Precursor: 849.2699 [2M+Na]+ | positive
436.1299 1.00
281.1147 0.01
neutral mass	413.1409
formula	C21H23N3O4S
precursor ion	C42H46N6NaO8S2+
fragments	436.1299 C21H23N3NaO4S+
smiles	Cc1ccc(S(=O)(=O)n2nc(OC(=O)c3ccc(C(C)(C)C)cc3)cc2N)cc1
instrument	Bruker timsTOF Pro 2
collision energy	40 eV
ccs	288.0
